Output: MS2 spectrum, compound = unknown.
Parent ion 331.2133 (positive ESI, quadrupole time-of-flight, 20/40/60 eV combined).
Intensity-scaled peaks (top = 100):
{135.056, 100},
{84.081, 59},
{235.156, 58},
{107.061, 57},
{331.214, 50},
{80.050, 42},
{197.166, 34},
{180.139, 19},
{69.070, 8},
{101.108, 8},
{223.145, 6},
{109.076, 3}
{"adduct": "[M+H]+", "neutral_mass": "330.2056", "precursor_ion": "C18H27N4O2+", "fragments": "235.156 C12H19N4O+; 135.056 C7H7N2O+; 84.081 C5H10N+", "diagnostic_ions": "84.081 = tetrahydropyridinium (piperidine type)", "formula": "C18H26N4O2", "rdbe": "8", "groups": "amide, piperidine, pyrazole", "smiles": "O=C(NC1CCCN(C(=O)C2CCCC2)C1)c1c[nH]nc1C1CC1"}
